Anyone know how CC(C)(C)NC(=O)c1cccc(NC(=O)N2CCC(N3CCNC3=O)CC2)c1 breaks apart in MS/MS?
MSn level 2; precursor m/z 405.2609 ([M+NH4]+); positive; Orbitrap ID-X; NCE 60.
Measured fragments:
strong (>30%): 87.0553 125.0709 168.0768 196.1080
medium (5-30%): 67.0542 84.0808 146.0237 153.1023
